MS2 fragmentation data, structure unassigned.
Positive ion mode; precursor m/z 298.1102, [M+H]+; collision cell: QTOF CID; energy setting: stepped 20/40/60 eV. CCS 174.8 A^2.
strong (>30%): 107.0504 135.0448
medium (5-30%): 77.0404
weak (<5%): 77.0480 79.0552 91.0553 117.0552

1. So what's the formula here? C14H19NO4S
2. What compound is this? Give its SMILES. CC(C)C1(S(=O)(=O)NCc2ccc(C(=O)O)cc2)CC1
